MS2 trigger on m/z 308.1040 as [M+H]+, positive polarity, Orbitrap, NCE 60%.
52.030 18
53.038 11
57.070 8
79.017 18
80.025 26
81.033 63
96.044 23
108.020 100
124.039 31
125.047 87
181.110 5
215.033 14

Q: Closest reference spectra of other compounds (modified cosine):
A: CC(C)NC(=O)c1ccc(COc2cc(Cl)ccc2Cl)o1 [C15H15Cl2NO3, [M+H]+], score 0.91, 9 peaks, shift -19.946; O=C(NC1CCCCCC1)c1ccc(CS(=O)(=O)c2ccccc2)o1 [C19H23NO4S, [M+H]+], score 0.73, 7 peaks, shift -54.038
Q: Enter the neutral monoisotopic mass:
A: 307.0975
Q: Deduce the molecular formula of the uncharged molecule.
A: C16H18ClNO3
Q: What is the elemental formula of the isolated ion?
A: C16H19ClNO3+
Q: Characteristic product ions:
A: 57.070 = butyl cation
Q: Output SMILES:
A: CCC(C)NC(=O)c1ccc(COc2ccc(Cl)cc2)o1
